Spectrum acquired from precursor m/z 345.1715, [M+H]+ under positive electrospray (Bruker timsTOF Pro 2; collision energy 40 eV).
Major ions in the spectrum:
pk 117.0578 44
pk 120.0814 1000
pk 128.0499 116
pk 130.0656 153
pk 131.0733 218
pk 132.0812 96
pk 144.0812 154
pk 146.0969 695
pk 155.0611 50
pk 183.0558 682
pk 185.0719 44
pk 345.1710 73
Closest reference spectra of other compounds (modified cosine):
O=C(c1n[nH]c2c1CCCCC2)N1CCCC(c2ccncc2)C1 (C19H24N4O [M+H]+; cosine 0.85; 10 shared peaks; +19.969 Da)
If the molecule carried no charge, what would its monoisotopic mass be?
344.1637
Molecular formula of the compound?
C21H20N4O
Structural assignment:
O=C(c1cncnc1-c1ccccc1)N1CCCC(c2ccncc2)C1
Molecule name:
4-phenyl-5-[3-(pyridin-4-yl)piperidine-1-carbonyl]pyrimidine
